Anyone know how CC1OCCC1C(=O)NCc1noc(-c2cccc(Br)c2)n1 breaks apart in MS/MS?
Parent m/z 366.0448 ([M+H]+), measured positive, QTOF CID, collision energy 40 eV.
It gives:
67.0550 (7), 69.0341 (86), 111.0685 (5), 139.0197 (8), 139.0862 (5), 154.9486 (6), 182.9431 (100), 214.0258 (6), 234.1024 (6), 236.9644 (12), 287.0197 (6)
Ion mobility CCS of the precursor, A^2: 180.5
